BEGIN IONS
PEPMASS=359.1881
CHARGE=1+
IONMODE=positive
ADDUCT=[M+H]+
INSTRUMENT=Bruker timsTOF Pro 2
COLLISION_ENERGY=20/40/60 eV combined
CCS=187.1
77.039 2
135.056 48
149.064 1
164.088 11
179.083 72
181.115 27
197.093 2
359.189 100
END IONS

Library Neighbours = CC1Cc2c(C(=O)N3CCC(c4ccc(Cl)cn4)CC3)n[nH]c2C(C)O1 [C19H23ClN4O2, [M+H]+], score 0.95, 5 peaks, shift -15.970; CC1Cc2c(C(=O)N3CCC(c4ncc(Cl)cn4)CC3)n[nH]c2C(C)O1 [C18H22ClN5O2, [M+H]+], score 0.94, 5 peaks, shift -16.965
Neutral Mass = 358.1805
Formula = C19H23FN4O2
Smiles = CC1Cc2c(C(=O)N3CCC(c4ccc(F)cn4)CC3)n[nH]c2C(C)O1
